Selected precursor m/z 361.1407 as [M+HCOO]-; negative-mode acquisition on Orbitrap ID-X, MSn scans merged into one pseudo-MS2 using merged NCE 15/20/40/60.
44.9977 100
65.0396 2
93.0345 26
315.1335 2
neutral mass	316.1423
candidate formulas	C17H20N2O4 (+0.6 ppm), C15H22F2N2OS (+1.3 ppm), C12H23F3N2O2S (-2.3 ppm); 23 CHNOPSFCl formulas within 5 ppm
formula	C17H20N2O4
fragments	93.0345 C6H5O-
smiles	COc1ccc(NC(=O)NCCOc2ccccc2)c(OC)c1
